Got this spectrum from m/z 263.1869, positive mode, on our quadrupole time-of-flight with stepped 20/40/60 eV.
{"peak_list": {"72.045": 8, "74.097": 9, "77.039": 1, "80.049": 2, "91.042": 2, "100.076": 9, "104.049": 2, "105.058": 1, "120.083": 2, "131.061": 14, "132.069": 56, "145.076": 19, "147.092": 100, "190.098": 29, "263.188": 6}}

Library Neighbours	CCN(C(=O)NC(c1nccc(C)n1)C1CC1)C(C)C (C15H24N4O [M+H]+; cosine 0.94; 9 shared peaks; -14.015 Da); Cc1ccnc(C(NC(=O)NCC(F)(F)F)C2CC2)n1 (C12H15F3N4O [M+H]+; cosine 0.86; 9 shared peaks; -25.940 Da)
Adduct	[M+H]+
Candidate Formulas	C14H22N4O (+1.0 ppm), C14H30S2 (+2.8 ppm), C12H27N2O2P (-5.3 ppm), C13H27ClN2O (-6.0 ppm), C13H26O5 (+6.1 ppm); 7 CHNOPSFCl formulas within 10 ppm
Formula	C14H22N4O
Precursor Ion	C14H23N4O+
Neutral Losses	C4H11N (diethylamine) to 190.098
Smiles	CCN(CC)C(=O)NC(c1nccc(C)n1)C1CC1
Name	1-[cyclopropyl(4-methylpyrimidin-2-yl)methyl]-3,3-diethylurea
